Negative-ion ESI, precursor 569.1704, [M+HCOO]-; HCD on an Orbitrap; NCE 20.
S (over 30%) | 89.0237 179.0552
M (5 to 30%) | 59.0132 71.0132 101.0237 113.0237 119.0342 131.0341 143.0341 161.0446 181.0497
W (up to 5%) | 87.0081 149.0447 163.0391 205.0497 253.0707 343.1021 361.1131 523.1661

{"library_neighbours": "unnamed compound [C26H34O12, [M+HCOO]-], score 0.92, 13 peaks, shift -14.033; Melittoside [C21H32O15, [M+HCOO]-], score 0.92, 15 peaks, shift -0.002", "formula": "C21H32O15", "diagnostic_ions": "113.0237 = hexuronic-acid or hexose ring fragment, 59.0132 = acetate or sugar cross-ring ion", "np_class": "Terpenoids; Monoterpenoids", "name": "Rehmannioside A", "smiles": "OCC1OC(OCC2OC(OC3OC=CC4C(O)C5OC5(CO)C34)C(O)C(O)C2O)C(O)C(O)C1O"}
